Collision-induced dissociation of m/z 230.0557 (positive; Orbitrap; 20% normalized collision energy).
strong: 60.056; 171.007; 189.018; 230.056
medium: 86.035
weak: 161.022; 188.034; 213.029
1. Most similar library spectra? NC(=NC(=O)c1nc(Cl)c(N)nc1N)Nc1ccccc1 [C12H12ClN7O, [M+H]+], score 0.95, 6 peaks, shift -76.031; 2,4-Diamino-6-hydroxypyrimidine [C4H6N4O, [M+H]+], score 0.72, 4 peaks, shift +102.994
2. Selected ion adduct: [M+H]+
3. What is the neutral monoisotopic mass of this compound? 229.0479
4. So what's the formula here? C6H8ClN7O
5. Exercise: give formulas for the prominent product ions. 213.029 C6H6ClN6O+, 171.007 C5H4ClN4O+, 86.035 C2H4N3O+, 60.056 CH6N3+
6. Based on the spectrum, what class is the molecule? Organoheterocyclic compounds > Diazines > Pyrazines
7. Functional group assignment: guanidine; aryl chloride
8. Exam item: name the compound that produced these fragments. Amiloride
9. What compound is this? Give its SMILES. NC(N)=NC(=O)c1nc(Cl)c(N)nc1N
